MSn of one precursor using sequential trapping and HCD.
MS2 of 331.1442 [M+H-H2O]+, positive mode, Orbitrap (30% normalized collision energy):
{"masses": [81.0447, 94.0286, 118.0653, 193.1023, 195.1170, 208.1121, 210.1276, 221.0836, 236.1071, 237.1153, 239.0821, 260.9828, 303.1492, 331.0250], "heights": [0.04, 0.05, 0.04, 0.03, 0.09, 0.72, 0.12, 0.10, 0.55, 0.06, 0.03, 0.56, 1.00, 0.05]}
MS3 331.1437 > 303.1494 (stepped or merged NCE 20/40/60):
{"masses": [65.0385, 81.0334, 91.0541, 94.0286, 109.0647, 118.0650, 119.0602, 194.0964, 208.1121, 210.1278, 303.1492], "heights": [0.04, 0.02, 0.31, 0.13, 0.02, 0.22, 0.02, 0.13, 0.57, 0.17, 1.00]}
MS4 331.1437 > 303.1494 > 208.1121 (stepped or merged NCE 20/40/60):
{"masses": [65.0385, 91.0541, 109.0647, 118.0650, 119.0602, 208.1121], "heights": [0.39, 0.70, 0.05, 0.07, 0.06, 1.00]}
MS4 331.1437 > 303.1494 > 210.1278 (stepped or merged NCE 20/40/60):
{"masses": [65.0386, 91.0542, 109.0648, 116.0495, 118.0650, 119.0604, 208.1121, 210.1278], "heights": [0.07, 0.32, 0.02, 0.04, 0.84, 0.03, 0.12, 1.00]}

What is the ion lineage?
C21H19N2O2+ -(CO)-> C20H19N2O+ -(C5H5NO)-> C15H14N+
C21H19N2O2+ -(CO)-> C20H19N2O+ -(C5H3NO)-> C15H16N+
Q: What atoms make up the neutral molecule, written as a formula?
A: C21H20N2O3
Q: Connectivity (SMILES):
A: N(N=Cc1ccco1)C(=O)C(O)(c1ccc(C)cc1)c1ccc(C)cc1
Q: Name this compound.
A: N'-(2-furylmethylene)-2-hydroxy-2,2-bis(4-methylphenyl)acetohydrazide
